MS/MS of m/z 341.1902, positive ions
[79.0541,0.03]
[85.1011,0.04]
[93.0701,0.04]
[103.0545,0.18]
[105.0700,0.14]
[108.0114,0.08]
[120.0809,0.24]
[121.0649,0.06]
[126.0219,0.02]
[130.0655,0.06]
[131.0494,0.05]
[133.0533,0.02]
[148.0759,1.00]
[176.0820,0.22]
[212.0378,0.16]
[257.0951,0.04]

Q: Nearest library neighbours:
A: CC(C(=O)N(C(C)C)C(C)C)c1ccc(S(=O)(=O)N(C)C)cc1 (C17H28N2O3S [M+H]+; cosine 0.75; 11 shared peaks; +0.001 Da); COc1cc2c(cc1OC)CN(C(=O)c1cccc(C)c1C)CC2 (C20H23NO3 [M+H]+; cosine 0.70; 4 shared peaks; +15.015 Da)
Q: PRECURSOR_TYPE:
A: [M+H]+
Q: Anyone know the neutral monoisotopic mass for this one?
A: 340.1821
Q: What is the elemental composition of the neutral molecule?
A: C17H28N2O3S
Q: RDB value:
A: 5
Q: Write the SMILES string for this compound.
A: CC(C(=O)NC(C)C(C)(C)C)c1ccc(S(=O)(=O)N(C)C)cc1
Q: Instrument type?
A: Bruker timsTOF Pro 2
Q: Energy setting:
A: 40 eV
Q: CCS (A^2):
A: 187.5
